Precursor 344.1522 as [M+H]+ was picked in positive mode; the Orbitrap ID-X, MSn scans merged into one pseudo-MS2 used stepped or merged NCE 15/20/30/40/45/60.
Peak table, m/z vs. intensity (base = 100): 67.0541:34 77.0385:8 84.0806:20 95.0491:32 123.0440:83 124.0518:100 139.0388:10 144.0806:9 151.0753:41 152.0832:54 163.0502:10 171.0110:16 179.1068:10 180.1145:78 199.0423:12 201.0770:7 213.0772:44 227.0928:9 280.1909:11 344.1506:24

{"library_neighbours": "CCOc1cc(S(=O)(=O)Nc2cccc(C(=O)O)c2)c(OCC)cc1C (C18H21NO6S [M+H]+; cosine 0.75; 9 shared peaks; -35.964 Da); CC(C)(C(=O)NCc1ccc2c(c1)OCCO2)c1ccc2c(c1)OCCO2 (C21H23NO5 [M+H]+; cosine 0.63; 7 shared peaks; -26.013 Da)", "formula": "C16H25NO5S", "fragments": "199.0423 C9H11O3S+, 180.1145 C11H16O2+, 179.1068 C11H15O2+, 152.0832 C9H12O2+, 151.0753 C9H11O2+, 84.0806 C5H10N+, 77.0385 C6H5+, 67.0541 C5H7+", "smiles": "CCOc1cc(S(=O)(=O)NCC2CCCO2)c(OCC)cc1C"}
